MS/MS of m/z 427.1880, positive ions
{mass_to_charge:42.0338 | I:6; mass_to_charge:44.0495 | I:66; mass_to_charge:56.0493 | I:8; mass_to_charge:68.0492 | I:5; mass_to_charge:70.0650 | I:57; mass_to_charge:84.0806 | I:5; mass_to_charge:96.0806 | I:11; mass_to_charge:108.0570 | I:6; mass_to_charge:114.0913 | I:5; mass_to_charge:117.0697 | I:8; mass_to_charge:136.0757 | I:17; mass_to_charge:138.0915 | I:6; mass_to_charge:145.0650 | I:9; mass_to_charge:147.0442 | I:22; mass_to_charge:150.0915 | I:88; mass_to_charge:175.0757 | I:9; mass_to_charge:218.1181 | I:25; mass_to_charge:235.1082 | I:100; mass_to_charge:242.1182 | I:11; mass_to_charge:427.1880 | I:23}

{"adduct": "[M+H]+", "candidate_formulas": "C26H25F3O2 (+0.1 ppm), C15H31ClN6O4S (-2.1 ppm), C23H26N2O6 (+3.8 ppm); 76 CHNOPSFCl formulas within 5 ppm", "formula": "C23H26N2O6", "fragments": "235.1082 C12H15N2O3+; 150.0915 C9H12NO+; 44.0495 C2H6N+", "smiles": "COc1ccc(N2CC(CN3CCC(O)(c4ccc5c(c4)OCO5)CC3)OC2=O)cc1", "name": "Panamesine", "instrument": "Orbitrap ID-X", "collision_energy": "stepped or merged NCE 20/30/60"}
